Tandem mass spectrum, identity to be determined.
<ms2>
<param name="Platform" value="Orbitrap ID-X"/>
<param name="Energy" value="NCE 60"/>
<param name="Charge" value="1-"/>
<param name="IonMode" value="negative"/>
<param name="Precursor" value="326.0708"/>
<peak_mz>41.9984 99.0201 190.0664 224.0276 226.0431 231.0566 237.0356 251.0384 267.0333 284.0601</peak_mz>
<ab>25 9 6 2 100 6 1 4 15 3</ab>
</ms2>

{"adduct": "[M-H]-", "formula": "C17H14ClN3O2", "smiles": "CC(=O)NNC(=O)c1[nH]c2ccc(Cl)cc2c1-c1ccccc1"}
